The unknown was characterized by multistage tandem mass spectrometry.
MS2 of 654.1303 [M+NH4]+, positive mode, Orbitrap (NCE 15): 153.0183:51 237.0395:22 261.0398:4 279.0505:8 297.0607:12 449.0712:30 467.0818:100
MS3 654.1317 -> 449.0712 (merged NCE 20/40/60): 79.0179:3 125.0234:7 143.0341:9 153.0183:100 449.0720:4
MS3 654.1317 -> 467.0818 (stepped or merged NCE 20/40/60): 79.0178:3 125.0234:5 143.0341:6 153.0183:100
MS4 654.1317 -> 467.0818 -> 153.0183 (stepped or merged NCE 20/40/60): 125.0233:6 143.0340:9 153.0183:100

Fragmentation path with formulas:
C27H28NO18+ -(C7H11NO6)-> C20H17O12+
C27H28NO18+ -(C7H9NO5)-> C20H19O13+ -(C13H14O9)-> C7H5O4+
Q: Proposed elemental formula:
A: C27H24O18
Q: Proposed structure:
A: c1(O)cc(C(=O)OC2C(OC(=O)c3cc(O)c(O)c(O)c3)OC(COC(=O)c3cc(O)c(O)c(O)c3)C(O)C2O)cc(O)c1O
Q: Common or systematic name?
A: 1,2,6-Trigalloylglucose
Q: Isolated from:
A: Punica granatum, Juglans mandshurica, Oenothera laciniata, Euphorbia helioscopia, among others
